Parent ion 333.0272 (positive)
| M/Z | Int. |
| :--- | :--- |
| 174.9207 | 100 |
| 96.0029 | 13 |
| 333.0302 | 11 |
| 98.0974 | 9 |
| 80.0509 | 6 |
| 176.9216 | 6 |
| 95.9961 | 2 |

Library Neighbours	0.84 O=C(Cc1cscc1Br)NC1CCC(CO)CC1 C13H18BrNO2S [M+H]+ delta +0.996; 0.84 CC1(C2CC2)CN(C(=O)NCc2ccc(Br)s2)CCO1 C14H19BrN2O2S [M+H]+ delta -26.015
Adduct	[M+H]+
Formula	C12H17BrN2O2S
Precursor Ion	C12H18BrN2O2S+
Fragments	174.9207 C5H4BrS+; 98.0974 C6H12N+; 96.0029 C5H4S+; 80.0509 C5H6N+
Smiles	O=C(NCc1cc(Br)cs1)NC1CCC(O)CC1
Instrument	Bruker timsTOF Pro 2
Collision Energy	stepped 20/40/60 eV
Ccs	168.7
